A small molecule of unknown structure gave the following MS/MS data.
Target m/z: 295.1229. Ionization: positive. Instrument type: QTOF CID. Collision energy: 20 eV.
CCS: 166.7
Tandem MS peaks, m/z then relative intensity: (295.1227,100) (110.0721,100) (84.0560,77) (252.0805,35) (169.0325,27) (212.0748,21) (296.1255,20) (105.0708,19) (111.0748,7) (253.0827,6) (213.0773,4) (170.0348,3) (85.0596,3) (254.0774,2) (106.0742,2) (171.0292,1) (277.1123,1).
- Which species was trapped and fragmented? [M+H]+
- Which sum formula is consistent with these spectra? C13H18N4O2S
- Anyone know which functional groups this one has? sulfonamide, benzene ring
- Structure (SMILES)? Cc1ccc(C)c(S(=O)(=O)NC(C)c2nncn2C)c1
